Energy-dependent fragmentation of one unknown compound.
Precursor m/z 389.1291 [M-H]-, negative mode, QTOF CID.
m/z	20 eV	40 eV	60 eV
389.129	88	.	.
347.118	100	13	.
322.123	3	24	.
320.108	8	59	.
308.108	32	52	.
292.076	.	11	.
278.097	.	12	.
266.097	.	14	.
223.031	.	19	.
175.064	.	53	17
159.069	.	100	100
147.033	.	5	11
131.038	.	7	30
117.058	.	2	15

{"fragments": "347.118 C16H19N4O3S-, 322.123 C15H20N3O3S-, 320.108 C15H18N3O3S-, 308.108 C14H18N3O3S-, 292.076 C13H14N3O3S-, 278.097 C13H16N3O2S-, 266.097 C12H16N3O2S-, 117.058 C8H7N-", "formula": "C18H22N4O4S", "name": "7-({4-[(1,2-oxazol-3-yl)methyl]piperazin-1-yl}sulfonyl)-2,3,4,5-tetrahydro-1H-1-benzazepin-2-one", "smiles": "O=C1CCCc2cc(S(=O)(=O)N3CCN(Cc4ccon4)CC3)ccc2N1"}
